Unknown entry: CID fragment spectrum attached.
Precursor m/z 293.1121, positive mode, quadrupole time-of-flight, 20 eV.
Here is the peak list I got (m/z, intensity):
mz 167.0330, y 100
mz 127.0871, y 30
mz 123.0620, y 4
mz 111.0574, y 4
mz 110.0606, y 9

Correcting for [M+H]+, the parent compound comes out at 293.1121 - 1.0073 = 292.1048 Da.
Considering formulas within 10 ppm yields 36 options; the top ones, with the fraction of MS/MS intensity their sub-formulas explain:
C8H17N6O4P -0.2 ppm, 100%
C15H17FN2OS +0.9 ppm, 100%
C12H15F3N2O3 +4.6 ppm, 100%
Equally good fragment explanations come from C15H17FN2OS and C8H17N6O4P. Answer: C15H17FN2OS, with +0.9 ppm error and RDBE 8.
So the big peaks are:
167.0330 C9H8FS+, loss of C6H10N2O
127.0871 C6H11N2O+, loss of C9H7FS
123.0620 C8H8F+, loss of C7H10N2OS
110.0606 C6H8NO+, loss of C9H10FNS
Q: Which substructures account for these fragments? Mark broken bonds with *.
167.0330 *C1CCSc2c(F)cccc21
127.0871 *NCc1c(C)noc1C
110.0606 *Cc1c(C)noc1C
Candidate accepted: Cc1noc(C)c1CNC1CCSc2c(F)cccc21, C15H17FN2OS.
Heads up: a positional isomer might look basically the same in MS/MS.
